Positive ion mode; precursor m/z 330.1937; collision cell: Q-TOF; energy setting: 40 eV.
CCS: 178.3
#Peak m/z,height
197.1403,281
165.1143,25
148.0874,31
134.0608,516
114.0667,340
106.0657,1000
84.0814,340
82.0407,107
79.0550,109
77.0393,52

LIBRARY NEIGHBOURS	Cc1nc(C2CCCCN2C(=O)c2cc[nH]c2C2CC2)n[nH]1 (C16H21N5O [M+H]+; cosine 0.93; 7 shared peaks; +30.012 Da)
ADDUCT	[M+H]+
FORMULA	C17H23N5O2
FRAGMENTS	197.1403 C9H17N4O+; 148.0874 C8H10N3+; 134.0608 C8H8NO+; 114.0667 C4H8N3O+; 106.0657 C7H8N+; 84.0814 C5H10N+; 82.0407 C3H4N3+; 77.0393 C6H5+
SMILES	COCc1n[nH]c(C2CCCCN2C(=O)c2cc[nH]c2C2CC2)n1
NAME	1-(2-cyclopropyl-1H-pyrrole-3-carbonyl)-2-[3-(methoxymethyl)-1H-1,2,4-triazol-5-yl]piperidine
